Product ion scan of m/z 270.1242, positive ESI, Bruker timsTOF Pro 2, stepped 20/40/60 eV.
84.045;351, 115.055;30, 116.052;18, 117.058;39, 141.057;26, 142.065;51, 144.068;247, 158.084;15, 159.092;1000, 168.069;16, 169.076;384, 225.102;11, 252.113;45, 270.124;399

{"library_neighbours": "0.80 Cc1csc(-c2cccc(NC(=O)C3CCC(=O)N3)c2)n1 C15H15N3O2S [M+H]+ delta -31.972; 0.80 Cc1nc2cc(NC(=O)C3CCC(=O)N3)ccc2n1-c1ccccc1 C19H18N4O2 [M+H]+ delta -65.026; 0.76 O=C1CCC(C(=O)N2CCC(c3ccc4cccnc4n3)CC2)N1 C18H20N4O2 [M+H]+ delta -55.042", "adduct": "[M+H]+", "candidate_formulas": "C9H21Cl2N5 (-1.8 ppm), C15H15N3O2 (+1.8 ppm), C12H19ClF3N (+4.1 ppm), C14H20ClNO2 (-5.0 ppm), C7H20ClN7S (-7.5 ppm); 19 CHNOPSFCl formulas within 10 ppm", "formula": "C15H15N3O2", "fragments": "169.076 C11H9N2+, 159.092 C10H11N2+, 84.045 C4H6NO+", "groups": "amide, lactam, benzene ring, pyridine", "smiles": "O=C1CCC(C(=O)Nc2cc(C)cc3cccnc23)N1"}
